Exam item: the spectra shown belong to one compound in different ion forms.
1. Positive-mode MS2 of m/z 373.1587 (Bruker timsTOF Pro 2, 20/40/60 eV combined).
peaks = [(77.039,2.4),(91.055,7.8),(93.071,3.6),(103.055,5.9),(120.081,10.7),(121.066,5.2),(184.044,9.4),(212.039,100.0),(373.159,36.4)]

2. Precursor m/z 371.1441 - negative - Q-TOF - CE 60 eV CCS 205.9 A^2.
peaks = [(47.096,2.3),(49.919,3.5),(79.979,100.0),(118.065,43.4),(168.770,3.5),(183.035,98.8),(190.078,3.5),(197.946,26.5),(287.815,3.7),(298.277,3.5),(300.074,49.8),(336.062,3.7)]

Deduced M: 372.1514 from 373.1587 as [M+H]+, 372.1514 from 371.1441 as [M-H]-.
formula: C20H24N2O3S
fragments: from the [M+H]+ precursor, 212.039 C9H10NO3S+; 184.044 C8H10NO2S+; 120.081 C8H10N+; 103.055 C8H7+; 91.055 C7H7+
smiles: Cc1cc(S(N)(=O)=O)cc(C(=O)N2CCCCC2c2ccccc2)c1C
